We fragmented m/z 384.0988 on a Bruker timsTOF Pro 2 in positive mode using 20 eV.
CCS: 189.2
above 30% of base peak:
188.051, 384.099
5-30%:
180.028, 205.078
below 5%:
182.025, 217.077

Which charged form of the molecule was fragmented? [M+H]+
Formulas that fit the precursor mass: C8H18F4N7O2PS (-0.3 ppm), C20H15F2N3OS (+3.0 ppm), C13H23Cl2N5O2S (-8.9 ppm), C12H14F5N7S (-9.5 ppm); 151 CHNOPSFCl formulas within 10 ppm
Formula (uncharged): C20H15F2N3OS
Assigned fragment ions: 205.078 C11H10FN2O+, 188.051 C11H7FNO+, 180.028 C9H7FNS+
Which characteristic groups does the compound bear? amide, benzene ring, pyridine, thiazole, aryl fluoride
What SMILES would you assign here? Cc1nc2cc(F)ccc2cc1C(=O)NCCc1nc2cc(F)ccc2s1
